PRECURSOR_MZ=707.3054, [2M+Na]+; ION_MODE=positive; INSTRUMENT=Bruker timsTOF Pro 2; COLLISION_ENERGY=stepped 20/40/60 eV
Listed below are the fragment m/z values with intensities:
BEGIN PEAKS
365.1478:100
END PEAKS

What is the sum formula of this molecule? C19H22N2O4. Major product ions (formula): 365.1478 C19H22N2NaO4+.
